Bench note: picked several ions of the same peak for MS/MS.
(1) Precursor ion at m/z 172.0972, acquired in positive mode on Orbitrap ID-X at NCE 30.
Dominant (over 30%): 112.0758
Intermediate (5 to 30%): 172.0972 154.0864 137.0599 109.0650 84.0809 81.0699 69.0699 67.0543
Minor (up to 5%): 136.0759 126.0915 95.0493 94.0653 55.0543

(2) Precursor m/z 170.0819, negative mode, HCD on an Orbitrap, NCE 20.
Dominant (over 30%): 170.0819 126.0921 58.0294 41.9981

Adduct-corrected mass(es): 171.0899 from 172.0972 as [M+H]+; 171.0892 from 170.0819 as [M-H]-.
Formula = C8H13NO3
Fragments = from the [M-H]- precursor, 126.0921 C7H12NO-, 58.0294 C2H4NO-, 41.9981 CNO-
Smiles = O=C(O)CC1CCCCC(=O)N1
Name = 2-(7-oxoazepan-2-yl)acetic acid
